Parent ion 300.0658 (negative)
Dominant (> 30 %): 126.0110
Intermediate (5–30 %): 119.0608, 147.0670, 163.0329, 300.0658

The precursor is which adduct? [M-H]-. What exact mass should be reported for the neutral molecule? 301.0730. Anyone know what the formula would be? C14H12ClN5O. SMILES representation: c1(NC(=O)Nc2ccc(Cl)cc2)ccc2c(c1)nnn2C. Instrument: Orbitrap ID-X. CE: NCE 15/20/60 merged.
